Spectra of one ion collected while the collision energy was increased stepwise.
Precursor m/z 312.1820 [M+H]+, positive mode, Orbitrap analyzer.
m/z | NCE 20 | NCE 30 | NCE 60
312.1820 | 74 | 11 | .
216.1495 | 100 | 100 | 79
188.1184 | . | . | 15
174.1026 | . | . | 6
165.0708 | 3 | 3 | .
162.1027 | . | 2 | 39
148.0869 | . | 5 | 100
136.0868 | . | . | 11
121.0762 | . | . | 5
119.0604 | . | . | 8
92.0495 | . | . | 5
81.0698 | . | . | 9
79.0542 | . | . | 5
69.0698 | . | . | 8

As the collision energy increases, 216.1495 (C13H18N3+) gives way to 148.0869 (C8H10N3+) as the dominant ion.
{"formula": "C17H21N5O", "smiles": "O=c1ccncn1CC1CCN(c2ncnc3c2CCC3)CC1"}
